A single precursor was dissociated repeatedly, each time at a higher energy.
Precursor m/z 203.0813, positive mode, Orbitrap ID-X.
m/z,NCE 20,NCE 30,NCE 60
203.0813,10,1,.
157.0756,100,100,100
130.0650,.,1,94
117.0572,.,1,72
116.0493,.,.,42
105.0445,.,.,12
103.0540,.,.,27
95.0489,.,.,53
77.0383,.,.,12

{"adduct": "[M+H]+", "fragments": "157.0756 C10H9N2+, 77.0383 C6H5+", "formula": "C11H10N2O2", "smiles": "O=C(O)Cc1ccn(-c2ccccc2)n1"}
